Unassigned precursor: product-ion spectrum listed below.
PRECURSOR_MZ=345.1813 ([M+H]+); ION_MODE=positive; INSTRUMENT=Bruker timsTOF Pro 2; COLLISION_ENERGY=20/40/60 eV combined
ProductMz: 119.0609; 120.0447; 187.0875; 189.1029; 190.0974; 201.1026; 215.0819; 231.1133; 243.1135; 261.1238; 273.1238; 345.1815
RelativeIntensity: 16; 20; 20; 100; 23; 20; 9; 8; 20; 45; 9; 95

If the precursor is [M+H]+, then M = 345.1813 - 1.0073 = 344.1740 Da.
10 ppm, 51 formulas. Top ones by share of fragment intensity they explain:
C12H24N8O2S -0.8 ppm, 83%
C19H24N2O4 +1.2 ppm, 92%
C9H22F2N8O4 +2.4 ppm, 88%
Formula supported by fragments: C19H24N2O4, +1.2 ppm, RDBE 9.
My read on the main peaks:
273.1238 C15H17N2O3+, loss of C4H8O
261.1238 C14H17N2O3+, loss of C5H8O
243.1135 C14H15N2O2+, loss of C5H10O2
215.0819 C12H11N2O2+, loss of C7H14O2
201.1026 C12H13N2O+, loss of C7H12O3
190.0974 C12H14O2+, loss of C7H11N2O2
189.1029 C11H13N2O+, loss of C8H12O3
187.0875 C11H11N2O+, loss of C8H14O3
120.0447 C7H6NO+, loss of C12H19NO3
Assign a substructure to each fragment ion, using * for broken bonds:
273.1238 *C(*)OCCC(=O)Nc1ccc(-c2nc(C)c(C)o2)cc1
261.1238 *OCCC(=O)Nc1ccc(-c2nc(C)c(C)o2)cc1
243.1135 *CCC(=O)Nc1ccc(-c2nc(C)c(C)o2)cc1
215.0819 *C(=O)Nc1ccc(-c2nc(C)c(C)o2)cc1
Identified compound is N-[4-(4,5-dimethyl-1,3-oxazol-2-yl)phenyl]-3-(oxan-4-yloxy)propanamide; C19H24N2O4; Cc1nc(-c2ccc(NC(=O)CCOC3CCOCC3)cc2)oc1C
